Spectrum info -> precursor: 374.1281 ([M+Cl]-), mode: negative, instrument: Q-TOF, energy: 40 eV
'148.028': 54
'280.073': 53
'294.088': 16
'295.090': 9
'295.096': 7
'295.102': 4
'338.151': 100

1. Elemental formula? C19H21N3O3
2. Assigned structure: CCN(c1ccc(C(=O)Nc2ccc3oc(=O)[nH]c3c2)cc1)C(C)C
